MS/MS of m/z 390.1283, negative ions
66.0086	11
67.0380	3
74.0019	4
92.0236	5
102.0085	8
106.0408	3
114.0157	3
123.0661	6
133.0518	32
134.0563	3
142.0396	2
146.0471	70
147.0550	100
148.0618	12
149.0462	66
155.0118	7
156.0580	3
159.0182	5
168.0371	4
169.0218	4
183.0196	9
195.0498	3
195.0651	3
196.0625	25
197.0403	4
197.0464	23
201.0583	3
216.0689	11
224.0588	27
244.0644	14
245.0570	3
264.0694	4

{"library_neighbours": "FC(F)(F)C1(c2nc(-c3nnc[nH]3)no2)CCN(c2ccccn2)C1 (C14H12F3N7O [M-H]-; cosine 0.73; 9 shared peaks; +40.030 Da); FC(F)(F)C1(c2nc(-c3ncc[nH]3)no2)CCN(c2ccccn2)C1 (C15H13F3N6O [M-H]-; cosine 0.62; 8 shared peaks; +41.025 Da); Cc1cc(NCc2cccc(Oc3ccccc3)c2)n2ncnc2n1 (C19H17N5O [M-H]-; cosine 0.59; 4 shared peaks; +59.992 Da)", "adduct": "[M-H]-", "candidate_formulas": "C30H17N (-1.3 ppm), C13H27ClFN3O5S (+3.0 ppm), C17H16F3N7O (-3.2 ppm), C18H27ClFNO3S (-7.3 ppm), C18H27Cl2NO4 (+9.9 ppm); 125 CHNOPSFCl formulas within 10 ppm", "formula": "C17H16F3N7O", "fragments": "224.0588 C11H6N5O-, 196.0625 C10H6N5-, 146.0471 C6H4N5-", "smiles": "FC(F)(F)C1(c2nc(-c3nnc(C4CC4)[nH]3)no2)CCN(c2ccccn2)C1", "instrument": "Bruker timsTOF Pro 2", "collision_energy": "60 eV", "ccs": "201.1"}
